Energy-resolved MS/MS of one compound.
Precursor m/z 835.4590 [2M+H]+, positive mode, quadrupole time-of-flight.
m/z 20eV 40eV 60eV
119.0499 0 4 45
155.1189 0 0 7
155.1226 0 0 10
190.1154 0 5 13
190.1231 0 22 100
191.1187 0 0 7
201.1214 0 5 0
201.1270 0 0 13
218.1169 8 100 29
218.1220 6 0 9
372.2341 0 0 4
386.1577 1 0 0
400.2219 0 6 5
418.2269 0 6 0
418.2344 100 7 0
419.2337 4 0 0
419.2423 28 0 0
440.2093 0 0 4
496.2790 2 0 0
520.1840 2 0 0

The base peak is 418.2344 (C22H32N3O5+) when the collision energy is low and 190.1231 (C12H16NO+) when it is high.
Fragments: 418.2344 C22H32N3O5+, 218.1169 C13H16NO2+, 190.1231 C12H16NO+, 119.0499 C8H7O+
Formula: C22H31N3O5
Name: 3-methyl-2-(3-{3-methyl-2-[(4-methylphenyl)formamido]butanamido}-2-oxopyrrolidin-1-yl)butanoic acid
Smiles: Cc1ccc(C(=O)NC(C(=O)NC2CCN(C(C(=O)O)C(C)C)C2=O)C(C)C)cc1
